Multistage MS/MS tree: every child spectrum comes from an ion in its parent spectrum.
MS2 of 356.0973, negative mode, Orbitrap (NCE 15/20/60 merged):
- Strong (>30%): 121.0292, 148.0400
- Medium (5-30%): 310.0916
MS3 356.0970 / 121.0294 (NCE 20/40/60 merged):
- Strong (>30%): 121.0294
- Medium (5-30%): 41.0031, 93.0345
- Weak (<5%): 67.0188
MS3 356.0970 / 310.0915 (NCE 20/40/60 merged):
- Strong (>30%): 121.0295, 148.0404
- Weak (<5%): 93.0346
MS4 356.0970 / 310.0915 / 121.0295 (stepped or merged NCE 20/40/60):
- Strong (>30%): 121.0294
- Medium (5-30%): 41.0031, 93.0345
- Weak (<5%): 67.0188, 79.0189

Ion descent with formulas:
C15H18NO9-, minus C8H13NO7 gives C7H5O2-
C15H18NO9-, minus CH2O2 gives C14H16NO7-, minus C7H11NO5 gives C7H5O2-
What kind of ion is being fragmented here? [M+HCOO]-
Which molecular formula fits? C14H17NO7
Elucidated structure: c1cc(CC#N)c(OC2OC(CO)C(O)C(O)C2O)cc1O
Q: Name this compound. Ehretioside B
